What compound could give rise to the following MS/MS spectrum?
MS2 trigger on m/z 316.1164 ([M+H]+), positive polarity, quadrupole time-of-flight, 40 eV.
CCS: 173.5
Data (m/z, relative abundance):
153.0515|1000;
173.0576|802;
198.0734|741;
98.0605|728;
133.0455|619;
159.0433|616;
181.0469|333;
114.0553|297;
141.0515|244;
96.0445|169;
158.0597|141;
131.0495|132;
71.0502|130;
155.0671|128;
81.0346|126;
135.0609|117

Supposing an [M+H]+ ion, M works out to 316.1164 - 1.0073 = 315.1091 Da.
formula_candidates=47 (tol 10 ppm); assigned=C15H16F3NO3; error=+2.8 ppm; rdbe=7
Observed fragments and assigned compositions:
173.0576 C9H8F3+, loss of C6H9NO3
153.0515 C9H7F2+, loss of C6H10FNO3
141.0515 C8H7F2+, loss of C7H10FNO3
114.0553 C5H8NO2+, loss of C10H9F3O
98.0605 C5H8NO+, loss of C10H9F3O2
Substructure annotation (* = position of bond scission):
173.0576 *CCc1cccc(C(F)(F)F)c1
114.0553 *NC1CC(C(=O)O)C1
Hence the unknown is O=C(CCc1cccc(C(F)(F)F)c1)NC1CC(C(=O)O)C1, corresponding to C15H16F3NO3.
